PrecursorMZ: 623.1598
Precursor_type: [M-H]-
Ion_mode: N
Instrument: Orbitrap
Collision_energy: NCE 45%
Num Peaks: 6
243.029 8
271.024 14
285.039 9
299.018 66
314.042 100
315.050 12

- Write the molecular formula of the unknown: C28H32O16
- To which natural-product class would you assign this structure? Shikimates and Phenylpropanoids / Flavonoids
- Name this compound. Isorhamnetin 3-neohesperidoside
- What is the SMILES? COc1cc(-c2oc3cc(O)cc(O)c3c(=O)c2OC2OC(CO)C(O)C(O)C2OC2OC(C)C(O)C(O)C2O)ccc1O
- Detected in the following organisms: Calendula officinalis, Zea mays
